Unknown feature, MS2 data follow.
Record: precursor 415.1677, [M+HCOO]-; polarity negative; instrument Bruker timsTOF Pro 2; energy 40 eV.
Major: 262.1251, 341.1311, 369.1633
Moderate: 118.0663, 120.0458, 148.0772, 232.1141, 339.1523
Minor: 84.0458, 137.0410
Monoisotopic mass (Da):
370.1693
Which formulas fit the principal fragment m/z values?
369.1633 C21H22FN2O3-; 341.1311 C19H18FN2O3-; 262.1251 C15H17FNO2-
So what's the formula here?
C21H23FN2O3
Candidate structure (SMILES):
O=C(NC1CCOC(c2ccc(F)cc2)C1)C1CCOC1c1cccnc1
